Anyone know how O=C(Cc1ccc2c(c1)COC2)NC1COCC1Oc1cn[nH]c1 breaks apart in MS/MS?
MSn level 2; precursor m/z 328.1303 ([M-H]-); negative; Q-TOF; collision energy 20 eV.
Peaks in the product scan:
         质荷比       相对强度 %           归属
     109.041            7     C5H5N2O-
     133.065            5       C9H9O-
     151.051            5    C7H7N2O2-
     159.045           13     C10H7O2-
     168.078          100   C7H10N3O2-
     194.057           32    C8H8N3O3-
     328.131           96  C17H18N3O4-
CCS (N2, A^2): 176.1
